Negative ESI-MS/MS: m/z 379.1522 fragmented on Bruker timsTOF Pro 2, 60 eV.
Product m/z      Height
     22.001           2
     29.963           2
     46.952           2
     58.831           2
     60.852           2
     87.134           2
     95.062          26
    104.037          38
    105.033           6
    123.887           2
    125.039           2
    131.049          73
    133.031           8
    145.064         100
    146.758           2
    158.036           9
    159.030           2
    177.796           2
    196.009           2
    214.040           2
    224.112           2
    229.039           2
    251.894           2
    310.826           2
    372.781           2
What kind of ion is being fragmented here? [M-H]-. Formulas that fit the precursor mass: C19H20N6O3 (-0.6 ppm), C10H22FN10O3P (-0.8 ppm), C11H24F4N6O2S (-6.0 ppm), C10H27Cl2FN8O2 (-6.1 ppm), C10H27F2N6O3PS (+6.2 ppm); 104 CHNOPSFCl formulas within 10 ppm. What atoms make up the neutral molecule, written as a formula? C19H20N6O3. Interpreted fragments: 133.031 C8H5O2-; 105.033 C7H5O-. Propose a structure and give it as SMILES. Cc1nnnn1-c1cccc(NC(=O)c2ccccc2OCC(=O)N(C)C)c1.
